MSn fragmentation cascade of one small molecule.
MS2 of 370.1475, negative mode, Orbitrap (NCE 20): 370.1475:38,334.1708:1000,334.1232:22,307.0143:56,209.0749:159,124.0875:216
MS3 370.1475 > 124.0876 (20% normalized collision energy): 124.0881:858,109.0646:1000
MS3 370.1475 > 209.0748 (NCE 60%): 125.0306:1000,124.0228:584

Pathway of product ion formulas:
C16H25ClN5OS- -(C10H15ClN2OS)-> C6H10N3-
C16H25ClN5OS- -(C6H12ClN3)-> C10H13N2OS-
Which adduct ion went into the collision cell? [M+Cl]-
Neutral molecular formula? C16H25N5OS
Any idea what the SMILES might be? N(C(=O)Nc1cc(CC)nn1C)C(C)c1nc(C(C)(C)C)cs1
